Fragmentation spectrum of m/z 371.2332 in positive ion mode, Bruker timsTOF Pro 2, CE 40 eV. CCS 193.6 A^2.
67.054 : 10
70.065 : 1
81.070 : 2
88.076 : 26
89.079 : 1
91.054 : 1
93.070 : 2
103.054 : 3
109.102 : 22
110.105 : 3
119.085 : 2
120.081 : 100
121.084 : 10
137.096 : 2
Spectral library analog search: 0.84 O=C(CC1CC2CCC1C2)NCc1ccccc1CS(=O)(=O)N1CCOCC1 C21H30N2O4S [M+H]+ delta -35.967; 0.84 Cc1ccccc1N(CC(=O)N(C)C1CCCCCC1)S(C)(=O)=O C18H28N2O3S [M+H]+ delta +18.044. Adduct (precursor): [M+H]+. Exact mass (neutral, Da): 370.2256. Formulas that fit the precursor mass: C22H30N2O3 (+0.8 ppm), C16H36Cl2N4O (-1.9 ppm), C22H30F4 (-6.6 ppm), C17H36F2N2S2 (-7.8 ppm); 42 CHNOPSFCl formulas within 10 ppm. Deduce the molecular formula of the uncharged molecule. C22H30N2O3. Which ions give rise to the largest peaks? 120.081 C8H10N+, 109.102 C8H13+, 103.054 C8H7+, 88.076 C4H10NO+, 67.054 C5H7+. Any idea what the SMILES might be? O=C(NC(Cc1ccccc1)C(=O)N1CCOCC1)C1CCC2CC2CC1.
